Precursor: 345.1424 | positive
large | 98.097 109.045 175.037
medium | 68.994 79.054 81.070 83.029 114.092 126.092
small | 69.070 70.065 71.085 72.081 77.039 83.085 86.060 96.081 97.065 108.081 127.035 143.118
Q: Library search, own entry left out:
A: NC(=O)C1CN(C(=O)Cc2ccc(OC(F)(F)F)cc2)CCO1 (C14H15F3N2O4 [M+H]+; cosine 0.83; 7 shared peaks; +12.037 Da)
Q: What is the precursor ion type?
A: [M+H]+
Q: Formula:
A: C16H19F3N2O3
Q: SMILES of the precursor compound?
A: CC1CCC(C(N)=O)CN1C(=O)Cc1ccc(OC(F)(F)F)cc1
Q: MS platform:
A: Bruker timsTOF Pro 2
Q: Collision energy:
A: 60 eV
Q: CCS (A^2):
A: 175.7
